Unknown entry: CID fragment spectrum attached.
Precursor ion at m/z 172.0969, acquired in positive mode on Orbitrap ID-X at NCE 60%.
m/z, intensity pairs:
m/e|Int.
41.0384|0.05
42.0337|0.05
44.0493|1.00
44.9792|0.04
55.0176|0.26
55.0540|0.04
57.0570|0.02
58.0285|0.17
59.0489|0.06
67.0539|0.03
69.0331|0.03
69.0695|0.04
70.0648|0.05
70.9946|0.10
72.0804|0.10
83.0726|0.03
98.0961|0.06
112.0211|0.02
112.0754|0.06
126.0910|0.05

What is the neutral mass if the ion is [M+H]+? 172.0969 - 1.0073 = 171.0896 Da.
Exactly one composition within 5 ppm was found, C8H13NO3, at +0.5 ppm and RDBE 3.
Sub-formulas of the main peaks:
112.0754 C6H10NO+, loss of C2H4O2
98.0961 C6H12N+, loss of C2H2O3
72.0804 C4H10N+, loss of C4H4O3
59.0489 C3H7O+, loss of C5H7NO2
58.0285 C2H4NO+, loss of C6H10O2
55.0176 C3H3O+, loss of C5H11NO2
44.0493 C2H6N+, loss of C6H8O3
Verdict: CN1CC(C)(C(=O)O)CCC1=O (formula C8H13NO3).
